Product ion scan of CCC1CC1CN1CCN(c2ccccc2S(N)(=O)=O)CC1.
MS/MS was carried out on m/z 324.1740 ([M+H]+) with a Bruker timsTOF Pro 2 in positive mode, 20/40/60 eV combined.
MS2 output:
-----
(83.086 | 0.043) <C6H11+>
(109.011 | 0.065)
(114.092 | 0.102)
(124.022 | 0.046) <C6H6NS+>
(132.081 | 0.029) <C9H10N+>
(136.022 | 0.103) <C7H6NS+>
(148.022 | 0.071) <C8H6NS+>
(149.029 | 0.041) <C8H7NS+>
(150.037 | 0.097) <C8H8NS+>
(159.092 | 0.023) <C10H11N2+>
(162.038 | 0.065) <C9H8NS+>
(178.033 | 0.107) <C9H8NOS+>
(189.049 | 0.044) <C10H9N2S+>
(190.056 | 0.068) <C10H10N2S+>
(207.060 | 0.035) <C10H11N2OS+>
(225.069 | 0.117) <C10H13N2O2S+>
(242.096 | 0.223) <C10H16N3O2S+>
(324.175 | 1.000) <C16H26N3O2S+>
-----
